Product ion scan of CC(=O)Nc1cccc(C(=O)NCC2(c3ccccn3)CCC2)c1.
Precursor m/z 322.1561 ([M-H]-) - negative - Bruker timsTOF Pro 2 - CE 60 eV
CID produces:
90.0326 : 10 / 90.0356 : 17 C6H4N- / 92.0508 : 100 C6H6N- /
104.0500 : 35 C7H6N- / 117.0452 : 34 C7H5N2- / 118.0286 : 16 C7H4NO- /
131.0612 : 58 C8H7N2- / 133.0520 : 42 C8H7NO- / 134.0621 : 26 C8H8NO- /
145.0415 : 69 C8H5N2O- / 147.0575 : 48 C8H7N2O- / 159.0554 : 25 C9H7N2O- /
172.0277 : 13 / 187.0504 : 17 / 189.0680 : 18 C10H9N2O2- /
234.0798 : 7 C15H10N2O-
